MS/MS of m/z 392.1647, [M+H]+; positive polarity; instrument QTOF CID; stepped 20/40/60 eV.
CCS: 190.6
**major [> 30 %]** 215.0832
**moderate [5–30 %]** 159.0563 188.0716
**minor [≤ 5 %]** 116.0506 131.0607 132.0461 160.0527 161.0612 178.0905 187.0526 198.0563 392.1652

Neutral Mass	391.1566
Formula	C19H25N3O4S
Fragments	159.0563 C9H7N2O+
Smiles	CCS(=O)(=O)C1CCN(Cc2c[nH]nc2-c2ccc3c(c2)OCCO3)CC1
